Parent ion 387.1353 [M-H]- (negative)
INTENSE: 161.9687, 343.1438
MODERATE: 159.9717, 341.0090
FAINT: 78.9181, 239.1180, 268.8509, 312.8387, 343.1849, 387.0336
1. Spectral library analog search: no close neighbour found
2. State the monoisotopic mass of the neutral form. 388.1423
3. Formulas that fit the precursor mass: C23H20N2O4 (+0.7 ppm), C16H17F5N6 (-2.3 ppm), C15H24N4O6S (+2.4 ppm), C13H27ClFN4O4P (-4.3 ppm), C10H25ClN8O4S (+4.6 ppm); 64 CHNOPSFCl formulas within 5 ppm
4. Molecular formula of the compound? C23H20N2O4
5. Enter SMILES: CCN(C(=O)c1cccc(NC(=O)c2ccccc2C(=O)O)c1)c1ccccc1
6. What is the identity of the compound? 2-({3-[(ETHYLANILINO)CARBONYL]ANILINO}CARBONYL)-BENZOIC ACID
7. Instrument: Orbitrap ID-X
8. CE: NCE 30%
